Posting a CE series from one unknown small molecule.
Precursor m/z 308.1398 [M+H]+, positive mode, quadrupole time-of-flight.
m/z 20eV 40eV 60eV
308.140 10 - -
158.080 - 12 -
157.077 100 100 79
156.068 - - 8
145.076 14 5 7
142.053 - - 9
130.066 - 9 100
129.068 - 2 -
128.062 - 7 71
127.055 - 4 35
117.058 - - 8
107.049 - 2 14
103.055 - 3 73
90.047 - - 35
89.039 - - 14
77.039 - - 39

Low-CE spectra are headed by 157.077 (C10H9N2+); high-CE spectra are headed by 130.066 (C9H8N+).
- MS2 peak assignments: 157.077 C10H9N2+, 145.076 C9H9N2+, 130.066 C9H8N+, 107.049 C7H7O+, 103.055 C8H7+, 90.047 C7H6+, 89.039 C7H5+, 77.039 C6H5+
- What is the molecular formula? C18H17N3O2
- SMILES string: O=C(Cc1ccccc1O)NCc1ccc(-n2cccn2)cc1
